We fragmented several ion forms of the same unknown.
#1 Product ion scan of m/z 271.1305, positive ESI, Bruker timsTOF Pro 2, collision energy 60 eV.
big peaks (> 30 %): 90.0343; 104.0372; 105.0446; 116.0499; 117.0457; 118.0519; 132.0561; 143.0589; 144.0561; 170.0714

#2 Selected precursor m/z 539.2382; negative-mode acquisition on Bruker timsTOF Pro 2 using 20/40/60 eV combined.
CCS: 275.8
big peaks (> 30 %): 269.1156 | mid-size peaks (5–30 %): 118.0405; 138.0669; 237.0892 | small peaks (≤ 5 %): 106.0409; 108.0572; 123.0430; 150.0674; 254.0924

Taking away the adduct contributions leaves 270.1232 from 271.1305 as [M+H]+; 270.1227 from 539.2382 as [2M-H]-.
formula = C13H14N6O
fragments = from the [2M-H]- precursor, 269.1156 C13H13N6O-, 237.0892 C12H9N6-, 138.0669 C6H8N3O-, 118.0405 C6H4N3-, 106.0409 C5H4N3-
smiles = COC1CC(c2ncn[nH]2)N(c2ccc(C#N)nc2)C1
